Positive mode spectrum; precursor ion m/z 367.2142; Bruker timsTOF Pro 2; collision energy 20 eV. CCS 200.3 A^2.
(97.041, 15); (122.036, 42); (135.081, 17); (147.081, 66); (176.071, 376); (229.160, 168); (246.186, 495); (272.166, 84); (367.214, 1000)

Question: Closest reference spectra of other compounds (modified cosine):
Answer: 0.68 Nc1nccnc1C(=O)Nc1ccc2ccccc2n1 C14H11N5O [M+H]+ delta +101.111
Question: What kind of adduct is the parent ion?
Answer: [M+H]+
Question: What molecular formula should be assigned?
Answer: C21H26N4O2
Question: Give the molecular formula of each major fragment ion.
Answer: 272.166 C17H22NO2+; 246.186 C16H24NO+; 229.160 C16H21O+; 176.071 C10H10NO2+; 147.081 C10H11O+
Question: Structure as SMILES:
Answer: C1CCCC(C2Cc3ccc(OC)cc3CN2C(=O)Nc2ccncn2)C1
